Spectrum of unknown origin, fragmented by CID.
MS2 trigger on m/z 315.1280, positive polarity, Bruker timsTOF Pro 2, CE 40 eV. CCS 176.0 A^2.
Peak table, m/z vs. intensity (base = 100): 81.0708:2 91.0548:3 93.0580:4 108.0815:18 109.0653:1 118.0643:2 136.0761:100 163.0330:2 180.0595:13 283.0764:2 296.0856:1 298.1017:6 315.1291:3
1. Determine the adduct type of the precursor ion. [M+H]+
2. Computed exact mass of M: 314.1201
3. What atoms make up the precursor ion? C16H19N4OS+
4. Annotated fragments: 298.1017 C16H16N3OS+, 180.0595 C8H10N3S+, 136.0761 C8H10NO+, 108.0815 C7H10N+, 93.0580 C6H7N+
5. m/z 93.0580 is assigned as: C6H7N+
6. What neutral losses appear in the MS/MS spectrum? H3N (ammonia) to 298.1017
7. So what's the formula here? C16H18N4OS
8. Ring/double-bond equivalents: 10
9. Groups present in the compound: pyridine, thiophene, pyrimidine
10. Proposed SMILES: CCc1nc(NCc2[nH]cc(C)c(=O)c2C)c2ccsc2n1
